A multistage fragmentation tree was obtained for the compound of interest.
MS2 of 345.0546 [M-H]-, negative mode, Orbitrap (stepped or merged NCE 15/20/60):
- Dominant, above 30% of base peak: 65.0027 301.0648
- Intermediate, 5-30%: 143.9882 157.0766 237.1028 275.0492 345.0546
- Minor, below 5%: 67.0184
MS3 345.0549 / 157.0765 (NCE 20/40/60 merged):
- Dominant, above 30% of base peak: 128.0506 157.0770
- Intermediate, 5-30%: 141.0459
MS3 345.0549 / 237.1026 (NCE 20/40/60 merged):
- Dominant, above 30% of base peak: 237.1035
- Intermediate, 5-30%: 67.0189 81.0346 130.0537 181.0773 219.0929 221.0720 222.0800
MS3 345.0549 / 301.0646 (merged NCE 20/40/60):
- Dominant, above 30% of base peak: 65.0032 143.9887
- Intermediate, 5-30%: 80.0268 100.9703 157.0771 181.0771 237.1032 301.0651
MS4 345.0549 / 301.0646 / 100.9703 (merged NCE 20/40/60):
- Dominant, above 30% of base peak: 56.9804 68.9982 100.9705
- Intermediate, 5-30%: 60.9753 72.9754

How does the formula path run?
C16H13N2O5S-, minus C6H4O5S gives C10H9N2-
C16H13N2O5S-, minus CO2 gives C15H13N2O3S-
- Suggest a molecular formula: C16H14N2O5S
- Annotation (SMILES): n1cccc2cccc(N(C)S(=O)(=O)c3cc(C(=O)O)oc3C)c12
